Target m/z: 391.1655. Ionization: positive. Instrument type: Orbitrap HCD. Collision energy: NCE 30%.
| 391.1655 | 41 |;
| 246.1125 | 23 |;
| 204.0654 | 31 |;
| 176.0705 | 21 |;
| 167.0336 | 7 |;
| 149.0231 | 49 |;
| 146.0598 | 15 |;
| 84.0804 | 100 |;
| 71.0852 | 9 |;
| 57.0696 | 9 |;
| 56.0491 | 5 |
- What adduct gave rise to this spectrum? [M+H]+
- Based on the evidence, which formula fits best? C23H22N2O4
- Hallmark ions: 84.0804 = tetrahydropyridinium (piperidine type); 57.0696 = butyl cation
- Compound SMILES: c1ccnc2c(OC3CCN(C(=O)Cc4ccc5c(c4)OCO5)CC3)cccc12
